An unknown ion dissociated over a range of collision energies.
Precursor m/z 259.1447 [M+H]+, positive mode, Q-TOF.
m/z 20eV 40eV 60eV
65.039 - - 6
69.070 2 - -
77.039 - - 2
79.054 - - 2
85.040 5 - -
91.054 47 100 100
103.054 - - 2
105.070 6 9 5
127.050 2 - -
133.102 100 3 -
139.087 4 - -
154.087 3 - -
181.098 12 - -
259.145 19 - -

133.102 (C10H13+) is most intense at low collision energy but is overtaken by 91.054 (C7H7+) at high collision energy.
fragments	181.098 C9H13N2O2+, 133.102 C10H13+, 91.054 C7H7+
formula	C15H18N2O2
smiles	CC(C)C(CC(=O)Nc1cnoc1)c1ccccc1
name	4-methyl-N-(1,2-oxazol-4-yl)-3-phenylpentanamide
